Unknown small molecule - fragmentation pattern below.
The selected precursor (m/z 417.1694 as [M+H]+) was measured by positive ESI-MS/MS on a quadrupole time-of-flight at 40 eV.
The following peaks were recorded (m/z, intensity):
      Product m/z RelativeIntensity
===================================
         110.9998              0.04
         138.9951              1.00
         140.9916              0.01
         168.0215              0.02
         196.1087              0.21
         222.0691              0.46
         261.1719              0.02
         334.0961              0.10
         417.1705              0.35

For [M+H]+ the neutral molecule weighs 417.1694 - 1.0073 = 416.1621.
Mass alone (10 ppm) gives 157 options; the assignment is C21H25ClN4O3, error +1.5 ppm, RDBE 11.
Main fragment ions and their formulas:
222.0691 C12H13ClNO+, loss of C9H13N3O2
196.1087 C9H14N3O2+, loss of C12H12ClNO
138.9951 C7H4ClO+, loss of C14H22N4O2
110.9998 C6H4Cl+, loss of C15H22N4O3
Best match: O=C(c1ccc(Cl)cc1)N1CCCC(n2ncc(N3CCC(O)CC3)cc2=O)C1 [C21H25ClN4O3]
